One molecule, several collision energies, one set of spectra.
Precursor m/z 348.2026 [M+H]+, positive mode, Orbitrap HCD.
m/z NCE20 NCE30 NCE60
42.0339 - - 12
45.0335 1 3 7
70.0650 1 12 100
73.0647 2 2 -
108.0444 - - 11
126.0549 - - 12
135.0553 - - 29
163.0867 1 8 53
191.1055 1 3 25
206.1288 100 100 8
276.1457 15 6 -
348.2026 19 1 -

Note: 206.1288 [C11H16N3O+] is the top peak at low CE, replaced by 70.0650 [C4H8N+] once the energy is high.
{"fragments": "276.1457 C13H18N5O2+; 206.1288 C11H16N3O+; 163.0867 C9H11N2O+; 135.0553 C7H7N2O+; 126.0549 C6H8NO2+; 108.0444 C6H6NO+; 70.0650 C4H8N+; 42.0339 C2H4N+", "formula": "C17H25N5O3", "smiles": "CCOC(C)c1noc(CN2CCN(c3cncc(OC)c3)CC2)n1"}
